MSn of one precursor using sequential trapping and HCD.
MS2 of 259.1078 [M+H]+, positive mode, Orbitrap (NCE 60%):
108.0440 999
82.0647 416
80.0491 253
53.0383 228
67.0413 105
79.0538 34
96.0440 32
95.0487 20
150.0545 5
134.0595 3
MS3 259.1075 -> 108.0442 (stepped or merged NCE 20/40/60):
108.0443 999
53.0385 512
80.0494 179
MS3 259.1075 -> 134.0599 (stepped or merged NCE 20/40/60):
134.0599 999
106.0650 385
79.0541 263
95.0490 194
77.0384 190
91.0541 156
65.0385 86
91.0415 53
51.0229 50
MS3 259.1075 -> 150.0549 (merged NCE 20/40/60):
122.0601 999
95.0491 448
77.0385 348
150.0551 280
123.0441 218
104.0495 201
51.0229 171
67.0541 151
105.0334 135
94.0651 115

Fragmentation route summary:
C14H15N2O3+ -(C8H9NO2)-> C6H6NO+
C14H15N2O3+ -(C6H7NO2)-> C8H8NO+
C14H15N2O3+ -(C6H7NO)-> C8H8NO2+
Q: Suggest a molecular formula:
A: C14H14N2O3
Q: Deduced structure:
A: Cc1cc(NC(=O)c2cccn2C)ccc1C(=O)O
